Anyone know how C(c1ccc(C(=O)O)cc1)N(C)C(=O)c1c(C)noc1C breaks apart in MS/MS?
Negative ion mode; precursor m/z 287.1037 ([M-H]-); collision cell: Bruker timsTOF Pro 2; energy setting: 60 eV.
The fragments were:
{94.0289, 16%} "C5H4NO-" | {96.0451, 100%} "C5H6NO-" |
{170.0254, 7%}
Collision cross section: 177.8
